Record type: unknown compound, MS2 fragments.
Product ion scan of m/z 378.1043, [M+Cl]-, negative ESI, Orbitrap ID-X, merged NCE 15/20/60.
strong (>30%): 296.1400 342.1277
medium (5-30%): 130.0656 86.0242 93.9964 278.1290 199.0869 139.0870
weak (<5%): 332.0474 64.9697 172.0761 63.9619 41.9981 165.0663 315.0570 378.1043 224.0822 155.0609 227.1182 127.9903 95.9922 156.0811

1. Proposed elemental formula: C18H21N3O2S
2. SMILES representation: Cc1cccc2cc(C(=O)N3CSCC3C(=O)NCC3CC3)[nH]c12
